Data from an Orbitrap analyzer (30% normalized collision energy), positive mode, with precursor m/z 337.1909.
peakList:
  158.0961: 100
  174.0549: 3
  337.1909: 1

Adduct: [M+H]+
Neutral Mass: 336.1838
Formula: C21H24N2O2
Fragments: 174.0549 C10H8NO2+, 158.0961 C11H12N+
Rdbe: 11
Smiles: CCOc1ccc(CC(=O)NCc2ccc3c(c2)cc(C)n3C)cc1
